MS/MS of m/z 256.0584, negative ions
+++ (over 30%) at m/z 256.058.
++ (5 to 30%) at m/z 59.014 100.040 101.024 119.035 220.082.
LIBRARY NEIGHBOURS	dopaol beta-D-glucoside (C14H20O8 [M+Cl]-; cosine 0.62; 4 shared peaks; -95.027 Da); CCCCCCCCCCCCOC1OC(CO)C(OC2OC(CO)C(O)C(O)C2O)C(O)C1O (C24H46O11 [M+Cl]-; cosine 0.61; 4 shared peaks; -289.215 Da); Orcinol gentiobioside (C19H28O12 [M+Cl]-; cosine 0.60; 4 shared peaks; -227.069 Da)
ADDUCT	[M+Cl]-
CANDIDATE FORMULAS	C7H10F3N5 (+0.8 ppm), C9H16FNO2S (+1.9 ppm), C8H15NO6 (-4.2 ppm)
FORMULA	C8H15NO6
PRECURSOR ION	C8H15ClNO6-
NEUTRAL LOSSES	ClH (hydrogen chloride) to 220.082
CLASS	Carbohydrates and carbohydrate conjugates
NP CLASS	Carbohydrates; Aminosugars and aminoglycosides; Aminosugars
SMILES	C1(CO)OC(O)C(NC(C)=O)C(O)C1O
REPORTED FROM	Homo sapiens, Escherichia coli, Caenorhabditis elegans
INSTRUMENT	Orbitrap ID-X, MSn scans merged into one pseudo-MS2
COLLISION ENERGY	NCE 15/20/40/60 merged
